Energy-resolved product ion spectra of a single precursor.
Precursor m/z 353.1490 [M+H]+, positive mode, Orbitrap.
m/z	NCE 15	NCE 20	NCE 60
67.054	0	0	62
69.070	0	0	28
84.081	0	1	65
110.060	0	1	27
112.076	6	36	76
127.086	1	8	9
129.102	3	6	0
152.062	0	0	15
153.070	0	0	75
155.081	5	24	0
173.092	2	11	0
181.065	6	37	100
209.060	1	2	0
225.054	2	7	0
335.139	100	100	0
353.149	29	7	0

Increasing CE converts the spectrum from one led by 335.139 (C20H19N2O3+) to one led by 181.065 (C13H9O+).
{"formula": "C20H20N2O4", "smiles": "NC(=O)C1CCN(C(=O)c2ccccc2-c2ccccc2C(=O)O)CC1", "name": "2'-(4-carbamoylpiperidine-1-carbonyl)-[1,1'-biphenyl]-2-carboxylic acid"}
